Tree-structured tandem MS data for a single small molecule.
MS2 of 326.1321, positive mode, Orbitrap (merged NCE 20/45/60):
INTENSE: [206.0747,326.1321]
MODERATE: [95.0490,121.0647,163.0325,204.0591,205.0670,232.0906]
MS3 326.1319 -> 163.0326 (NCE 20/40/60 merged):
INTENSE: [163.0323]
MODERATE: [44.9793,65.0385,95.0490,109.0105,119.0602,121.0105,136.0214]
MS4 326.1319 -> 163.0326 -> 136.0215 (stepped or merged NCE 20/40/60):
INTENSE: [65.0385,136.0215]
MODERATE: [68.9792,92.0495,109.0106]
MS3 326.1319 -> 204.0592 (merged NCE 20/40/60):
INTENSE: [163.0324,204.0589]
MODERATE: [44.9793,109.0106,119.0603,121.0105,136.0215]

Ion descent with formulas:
C18H20N3OS+ -(C8H10O)-> C10H10N3S+
Adduct: [M+H]+
Formula: C18H19N3OS
Smiles: Cc1cccc(-n2c(C)nnc2SCCOc2ccccc2)c1
